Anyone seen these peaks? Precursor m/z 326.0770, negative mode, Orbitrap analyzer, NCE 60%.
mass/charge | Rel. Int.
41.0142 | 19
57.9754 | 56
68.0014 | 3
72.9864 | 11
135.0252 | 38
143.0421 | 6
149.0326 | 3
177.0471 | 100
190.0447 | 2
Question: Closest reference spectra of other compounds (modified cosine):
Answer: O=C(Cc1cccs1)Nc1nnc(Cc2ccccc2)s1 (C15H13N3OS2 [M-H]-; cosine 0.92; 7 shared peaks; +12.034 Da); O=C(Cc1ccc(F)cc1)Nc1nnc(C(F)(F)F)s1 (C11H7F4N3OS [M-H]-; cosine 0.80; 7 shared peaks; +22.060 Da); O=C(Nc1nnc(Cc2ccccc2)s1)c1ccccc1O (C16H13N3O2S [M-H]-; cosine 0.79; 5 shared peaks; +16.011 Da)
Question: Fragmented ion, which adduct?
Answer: [M-H]-
Question: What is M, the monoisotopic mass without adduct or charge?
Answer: 327.0842
Question: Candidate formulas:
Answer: C17H14FN3OS (+0.4 ppm), C11H14ClN7O3 (-1.2 ppm), C9H18FN5O3S2 (+2.3 ppm), C15H19FNO2PS (-4.7 ppm), C13H23Cl2NO2S (+5.0 ppm); 33 CHNOPSFCl formulas within 5 ppm
Question: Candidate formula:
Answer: C17H14FN3OS
Question: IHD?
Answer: 12
Question: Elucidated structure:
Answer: n1nc(-c2ccccc2C)sc1NC(=O)Cc1ccc(F)cc1
